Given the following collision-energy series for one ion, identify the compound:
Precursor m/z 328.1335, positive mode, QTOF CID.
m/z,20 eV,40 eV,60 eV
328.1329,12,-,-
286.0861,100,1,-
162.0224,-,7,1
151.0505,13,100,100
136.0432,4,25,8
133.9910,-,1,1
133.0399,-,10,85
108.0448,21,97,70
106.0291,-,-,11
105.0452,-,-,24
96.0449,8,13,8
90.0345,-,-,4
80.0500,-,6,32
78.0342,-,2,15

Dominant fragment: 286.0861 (C11H16N3O4S+) at low energy, 151.0505 (C7H7N2O2+) at high energy.
ADDUCT: [M+H]+
FRAGMENTS: 286.0861 C11H16N3O4S+; 151.0505 C7H7N2O2+; 136.0432 C4H10NO2S+; 133.0399 C7H5N2O+; 108.0448 C6H6NO+; 106.0291 C6H4NO+; 105.0452 C6H5N2+; 96.0449 C5H6NO+
FORMULA: C14H21N3O4S
SMILES: CC(C)Oc1ccc(CNC(=O)N2CCS(=O)(=O)CC2)cn1
